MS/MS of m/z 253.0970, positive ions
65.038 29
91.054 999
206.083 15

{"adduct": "[M+H]+", "formula": "C15H12N2O2", "precursor_ion": "C15H13N2O2+", "fragments": "91.054 C7H7+", "smiles": "c1ccc2c(C(=O)O)nn(Cc3ccccc3)c2c1", "instrument": "Orbitrap ID-X", "collision_energy": "60% (normalized)"}
